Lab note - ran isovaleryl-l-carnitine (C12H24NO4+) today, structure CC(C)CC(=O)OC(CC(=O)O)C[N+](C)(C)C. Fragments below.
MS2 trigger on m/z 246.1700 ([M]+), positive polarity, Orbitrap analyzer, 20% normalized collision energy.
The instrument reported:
60.0807  15.5
85.0283  100.0
85.0647  5.4
187.0965  29.3
246.1700  70.1
